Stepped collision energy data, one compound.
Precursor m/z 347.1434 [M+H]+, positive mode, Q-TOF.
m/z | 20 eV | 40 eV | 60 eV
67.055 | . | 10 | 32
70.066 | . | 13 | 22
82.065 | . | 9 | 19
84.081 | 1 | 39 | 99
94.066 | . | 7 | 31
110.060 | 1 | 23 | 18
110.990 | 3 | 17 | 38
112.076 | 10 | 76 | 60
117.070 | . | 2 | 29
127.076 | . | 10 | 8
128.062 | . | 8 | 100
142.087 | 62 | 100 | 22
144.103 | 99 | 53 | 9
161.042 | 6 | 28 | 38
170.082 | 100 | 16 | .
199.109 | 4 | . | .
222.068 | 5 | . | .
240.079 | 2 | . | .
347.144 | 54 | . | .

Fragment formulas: 170.082 C8H12NO3+; 161.042 C10H9S+; 144.103 C7H14NO2+; 142.087 C7H12NO2+; 127.076 C7H11O2+; 112.076 C6H10NO+; 110.060 C6H8NO+; 94.066 C6H8N+
What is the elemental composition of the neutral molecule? C18H22N2O3S
Deduced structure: COC(=O)C1CCN(C(=O)NCCc2csc3ccccc23)CC1
Library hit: methyl 1-{[2-(1-benzothiophen-3-yl)ethyl]carbamoyl}piperidine-4-carboxylate
